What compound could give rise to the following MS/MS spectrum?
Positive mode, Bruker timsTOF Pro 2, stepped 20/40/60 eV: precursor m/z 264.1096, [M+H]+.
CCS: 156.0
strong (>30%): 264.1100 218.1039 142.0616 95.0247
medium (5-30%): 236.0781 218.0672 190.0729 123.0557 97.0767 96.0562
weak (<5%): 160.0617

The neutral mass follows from [M+H]+ as 264.1096 - 1.0073 = 263.1023 Da.
Filtering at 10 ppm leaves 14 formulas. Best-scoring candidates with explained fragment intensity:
C11H13N5O3 +1.8 ppm, 100%
C8H14FN5O4 -2.5 ppm, 94%
C9H15F2N5S +2.7 ppm, 81%
C9H18N3O4P -4.4 ppm, 100%
C9H10FN9 -7.6 ppm, 82%
Result: C11H13N5O3 (+1.8 ppm, RDBE 8). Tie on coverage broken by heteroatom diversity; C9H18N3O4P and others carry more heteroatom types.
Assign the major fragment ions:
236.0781 C9H10N5O3+, loss of ethylene (C2H4)
218.1039 C10H12N5O+, loss of formic acid (or H2O + CO) (CH2O2)
218.0672 C9H8N5O2+, loss of C2H6O
190.0729 C8H8N5O+, loss of C3H6O2
142.0616 C5H8N3O2+, loss of C6H6N2O
123.0557 C6H7N2O+, loss of C5H7N3O2
97.0767 C5H9N2+, loss of C6H5N3O3
96.0562 C4H6N3+, loss of C7H8N2O3
95.0247 C4H3N2O+, loss of C7H11N3O2
Best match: c1cc(C(=O)Nc2cnn(CC(=O)O)c2)n(CC)n1 [C11H13N5O3]
